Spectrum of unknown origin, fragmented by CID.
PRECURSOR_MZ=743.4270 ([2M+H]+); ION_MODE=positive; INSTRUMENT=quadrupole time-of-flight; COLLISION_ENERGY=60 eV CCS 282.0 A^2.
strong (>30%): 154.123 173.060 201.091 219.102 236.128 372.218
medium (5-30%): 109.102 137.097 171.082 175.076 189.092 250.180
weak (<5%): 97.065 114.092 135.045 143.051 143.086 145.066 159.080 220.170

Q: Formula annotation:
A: C22H29NO4
Q: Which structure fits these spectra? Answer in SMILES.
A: O=C(CC1CC2CCC1C2)NCC1(c2ccc3c(c2)OCO3)CCOCC1
